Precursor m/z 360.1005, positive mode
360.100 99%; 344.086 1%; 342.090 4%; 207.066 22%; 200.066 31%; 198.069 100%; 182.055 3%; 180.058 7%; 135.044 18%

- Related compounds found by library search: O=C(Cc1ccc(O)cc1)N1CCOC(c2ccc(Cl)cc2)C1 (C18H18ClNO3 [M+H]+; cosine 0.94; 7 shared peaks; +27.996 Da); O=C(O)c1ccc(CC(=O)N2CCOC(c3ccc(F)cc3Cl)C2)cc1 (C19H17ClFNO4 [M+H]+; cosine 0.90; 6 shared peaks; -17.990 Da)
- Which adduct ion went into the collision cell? [M+H]+
- What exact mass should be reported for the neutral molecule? 359.0924
- Molecular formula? C19H18ClNO4
- What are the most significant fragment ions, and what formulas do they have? 342.090 C19H17ClNO3+; 207.066 C11H11O4+; 198.069 C10H13ClNO+; 180.058 C10H11ClN+; 135.044 C8H7O2+
- Tentative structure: O=C(O)c1ccc(CC(=O)N2CCOC(c3cccc(Cl)c3)C2)cc1
- Instrument: Bruker timsTOF Pro 2
- CE: 20 eV
- CCS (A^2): 190.9
